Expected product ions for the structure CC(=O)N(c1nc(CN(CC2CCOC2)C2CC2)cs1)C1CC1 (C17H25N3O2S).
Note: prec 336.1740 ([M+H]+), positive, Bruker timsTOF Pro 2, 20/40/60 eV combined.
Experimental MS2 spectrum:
Ion m/z | rel. int. | ion
----- | ----- | -----
100.022 | 9 | C4H6NS+
119.061 | 18 | 
120.068 | 59 | 
128.017 | 30 | 
153.049 | 41 | C7H9N2S+
195.059 | 100 | C9H11N2OS+
266.133 | 26 | C13H20N3OS+
336.175 | 21 | C17H26N3O2S+
